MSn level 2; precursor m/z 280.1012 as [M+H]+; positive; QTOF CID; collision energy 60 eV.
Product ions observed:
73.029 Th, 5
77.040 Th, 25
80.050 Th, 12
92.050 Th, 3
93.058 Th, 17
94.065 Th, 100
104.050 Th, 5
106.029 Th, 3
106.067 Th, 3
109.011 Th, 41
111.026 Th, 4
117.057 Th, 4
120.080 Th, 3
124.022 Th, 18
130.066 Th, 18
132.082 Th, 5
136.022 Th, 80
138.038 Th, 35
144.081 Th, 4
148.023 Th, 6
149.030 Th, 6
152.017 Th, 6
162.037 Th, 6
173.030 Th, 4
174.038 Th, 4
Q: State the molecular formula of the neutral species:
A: C14H17NO3S
Q: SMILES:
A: CC1CCN(C(=O)CCC(=O)O)c2ccccc2S1
